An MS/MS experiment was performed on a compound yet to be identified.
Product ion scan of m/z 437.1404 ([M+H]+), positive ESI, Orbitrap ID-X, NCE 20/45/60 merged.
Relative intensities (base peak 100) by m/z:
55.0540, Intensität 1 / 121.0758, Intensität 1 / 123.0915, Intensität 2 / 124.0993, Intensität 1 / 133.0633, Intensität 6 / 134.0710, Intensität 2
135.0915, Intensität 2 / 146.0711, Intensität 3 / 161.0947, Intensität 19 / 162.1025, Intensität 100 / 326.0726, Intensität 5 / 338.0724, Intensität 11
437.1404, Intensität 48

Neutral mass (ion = [M+H]+): 437.1404 - 1.0073 = 436.1331 Da.
Got 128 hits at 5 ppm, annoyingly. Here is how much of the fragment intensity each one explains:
C16H15F3N10O2 -0.1 ppm, 100%
C12H21ClN10O6 -0.6 ppm, 100%
C20H25ClN4O3S -1.1 ppm, 100%
C29H16N4O +1.6 ppm, 100%
Explained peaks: C20H25ClN4O3S ties C29H16N4O. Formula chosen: C20H25ClN4O3S (-1.1 ppm, RDBE 10).
Which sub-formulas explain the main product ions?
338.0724 C15H17ClN3O2S+, loss of C5H9NO
326.0726 C14H17ClN3O2S+, loss of C6H9NO
162.1025 C9H12N3+, loss of C11H14ClNO3S
161.0947 C9H11N3+, loss of C11H15ClNO3S
133.0633 C7H7N3+, loss of C13H19ClNO3S
Conclusion: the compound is CCn1c(CNC(=O)C2CCC2)nc2c1CN(S(=O)(=O)c1ccc(Cl)cc1)CC2, formula C20H25ClN4O3S.
